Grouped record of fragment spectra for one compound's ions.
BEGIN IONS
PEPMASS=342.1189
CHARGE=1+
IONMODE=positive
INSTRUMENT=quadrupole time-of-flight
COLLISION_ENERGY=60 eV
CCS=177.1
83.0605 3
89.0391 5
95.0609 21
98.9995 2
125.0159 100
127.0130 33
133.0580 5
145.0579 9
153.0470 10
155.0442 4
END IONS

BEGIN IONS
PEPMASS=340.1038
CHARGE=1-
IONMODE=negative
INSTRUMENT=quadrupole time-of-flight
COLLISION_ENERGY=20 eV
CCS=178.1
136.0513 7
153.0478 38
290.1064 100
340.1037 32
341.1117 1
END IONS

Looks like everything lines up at 341.1116 from 342.1189 as [M+H]+, 341.1111 from 340.1038 as [M-H]- neutral.
- Which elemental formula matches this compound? C16H18ClF2N3O
- Formula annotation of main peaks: from the [M+H]+ precursor, 153.0470 C9H10Cl+, 145.0579 C6H7F2N2+, 133.0580 C5H7F2N2+, 95.0609 C5H7N2+
- Common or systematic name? 2-(3-chlorophenyl)-N-{2-[1-(difluoromethyl)-1H-imidazol-2-yl]ethyl}-2-methylpropanamide
- Canonical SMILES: n1ccn(C(F)F)c1CCNC(=O)C(C)(C)c1cccc(Cl)c1
